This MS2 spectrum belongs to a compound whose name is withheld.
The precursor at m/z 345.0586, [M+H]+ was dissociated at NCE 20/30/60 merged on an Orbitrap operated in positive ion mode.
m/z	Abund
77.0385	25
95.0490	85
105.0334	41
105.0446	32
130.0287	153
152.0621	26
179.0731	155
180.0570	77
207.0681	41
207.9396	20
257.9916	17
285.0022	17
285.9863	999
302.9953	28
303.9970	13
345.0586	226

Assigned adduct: [M+H]+. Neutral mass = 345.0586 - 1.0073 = 344.0513 Da.
Allowing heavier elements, C17H17BrN2O fits at -3.2 ppm (RDBE 10).
Major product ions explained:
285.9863 C14H9BrNO+, loss of C3H9N
207.0681 C14H9NO+, loss of C3H9BrN
179.0731 C13H9N+, loss of C4H9BrNO
130.0287 C8H4NO+, loss of C9H14BrN
105.0334 C7H5O+, loss of C10H13BrN2; benzoyl
All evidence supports C17H17BrN2O with the connectivity O=C1c2ccccc2NC(c2ccc(Br)cc2)N1CCC.
